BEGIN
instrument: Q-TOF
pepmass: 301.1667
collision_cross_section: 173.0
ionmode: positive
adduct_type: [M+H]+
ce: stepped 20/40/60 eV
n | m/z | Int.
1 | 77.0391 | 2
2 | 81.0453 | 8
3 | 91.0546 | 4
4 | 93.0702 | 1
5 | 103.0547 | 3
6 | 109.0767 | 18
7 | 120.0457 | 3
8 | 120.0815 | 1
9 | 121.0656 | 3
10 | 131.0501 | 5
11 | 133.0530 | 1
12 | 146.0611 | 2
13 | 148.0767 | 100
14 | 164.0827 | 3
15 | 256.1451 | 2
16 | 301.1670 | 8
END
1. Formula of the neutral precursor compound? C16H20N4O2
2. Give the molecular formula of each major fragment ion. 148.0767 C9H10NO+; 131.0501 C9H7O+; 109.0767 C6H9N2+; 103.0547 C8H7+; 91.0546 C7H7+; 81.0453 C4H5N2+
3. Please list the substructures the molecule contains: amide; secondary amine; benzene ring; pyrazole
4. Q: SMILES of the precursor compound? CCn1nccc1CNC(=O)C1NCCOc2ccccc21
5. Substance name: N-[(1-ethyl-1H-pyrazol-5-yl)methyl]-2,3,4,5-tetrahydro-1,4-benzoxazepine-5-carboxamide
